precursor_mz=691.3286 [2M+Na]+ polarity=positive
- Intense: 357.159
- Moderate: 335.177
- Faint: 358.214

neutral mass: 334.1693
formula: C18H23FN2O3
rdbe: 8
instrument: Bruker timsTOF Pro 2
collision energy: 40 eV
ccs: 268.7
